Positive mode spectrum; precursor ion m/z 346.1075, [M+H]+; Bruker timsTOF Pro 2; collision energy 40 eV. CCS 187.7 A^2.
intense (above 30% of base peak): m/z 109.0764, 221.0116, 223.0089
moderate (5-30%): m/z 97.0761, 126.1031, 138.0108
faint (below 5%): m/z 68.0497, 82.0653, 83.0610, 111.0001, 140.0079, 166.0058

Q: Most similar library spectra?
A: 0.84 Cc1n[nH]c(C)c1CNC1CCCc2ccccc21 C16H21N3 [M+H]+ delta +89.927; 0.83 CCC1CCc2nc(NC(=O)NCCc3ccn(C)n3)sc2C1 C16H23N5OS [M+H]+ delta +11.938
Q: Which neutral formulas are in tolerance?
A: C13H17ClFN5O3 (-0.5 ppm), C12H25FNO3PS2 (+1.4 ppm), C16H16ClN5O2 (+2.8 ppm), C14H12F5N5 (-3.1 ppm), C9H18F3N7S2 (-4.3 ppm); 80 CHNOPSFCl formulas within 10 ppm
Q: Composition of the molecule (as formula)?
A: C16H16ClN5O2
Q: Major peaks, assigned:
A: 221.0116 C10H6ClN2O2+; 126.1031 C6H12N3+; 109.0764 C6H9N2+
Q: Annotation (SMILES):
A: Cn1nccc1CCNC(=O)c1nn(-c2ccc(Cl)cc2)cc1O
